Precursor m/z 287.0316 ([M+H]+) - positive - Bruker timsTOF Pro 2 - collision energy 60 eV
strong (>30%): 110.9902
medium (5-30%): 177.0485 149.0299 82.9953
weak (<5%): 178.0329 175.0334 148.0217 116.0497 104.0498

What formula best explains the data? C14H10N2OS2. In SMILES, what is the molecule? c1(C(=O)Nc2ccc(-c3nccs3)cc2)cccs1. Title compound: N-[4-(1,3-thiazol-2-yl)phenyl]thiophene-2-carboxamide.
